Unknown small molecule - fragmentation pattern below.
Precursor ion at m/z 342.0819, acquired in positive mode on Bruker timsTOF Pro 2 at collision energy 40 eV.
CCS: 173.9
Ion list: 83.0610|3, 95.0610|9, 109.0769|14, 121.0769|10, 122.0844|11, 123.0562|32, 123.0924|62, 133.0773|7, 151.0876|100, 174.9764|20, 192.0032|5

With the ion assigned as [M+H]+, the free molecule has mass 342.0819 - 1.0073 = 341.0746.
Of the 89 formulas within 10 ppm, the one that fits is C15H14ClF2N3O2 (+1.1 ppm, RDBE 9).
Main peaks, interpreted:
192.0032 C7H5ClF2NO+, loss of C8H10N2O
174.9764 C7H2ClF2O+, loss of C8H13N3O
122.0844 C7H10N2+, loss of C8H5ClF2NO2
83.0610 C4H7N2+, loss of C11H8ClF2NO2
Fragment-to-structure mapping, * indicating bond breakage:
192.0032 *NC(=O)c1cc(F)c(F)cc1Cl
174.9764 *C(=O)c1cc(F)c(F)cc1Cl
83.0610 *c1nc(C)c[nH]1
Verdict: Cc1c[nH]c(C2(NC(=O)c3cc(F)c(F)cc3Cl)CCOC2)n1 (formula C15H14ClF2N3O2).
